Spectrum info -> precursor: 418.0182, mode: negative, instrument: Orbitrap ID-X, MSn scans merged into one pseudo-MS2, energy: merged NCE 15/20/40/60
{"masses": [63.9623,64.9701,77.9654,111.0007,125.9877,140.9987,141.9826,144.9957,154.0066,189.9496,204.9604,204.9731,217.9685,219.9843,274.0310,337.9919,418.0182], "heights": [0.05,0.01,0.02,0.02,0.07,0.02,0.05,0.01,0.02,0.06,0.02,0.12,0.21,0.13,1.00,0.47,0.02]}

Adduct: [M-H]-
Theoretical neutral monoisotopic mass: 419.0264
Molecular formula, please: C16H18ClNO6S2
Q: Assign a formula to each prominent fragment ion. 337.9919 C11H13ClNO5S2-; 274.0310 C11H13ClNO3S-; 217.9685 C7H5ClNO3S-
Functional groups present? sulfone, methoxy, sulfonamide, benzene ring, pyrrolidine, furan, aryl chloride
Suggested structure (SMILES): COc1ccc(S(=O)(=O)N2CCC(S(=O)(=O)Cc3ccco3)C2)cc1Cl
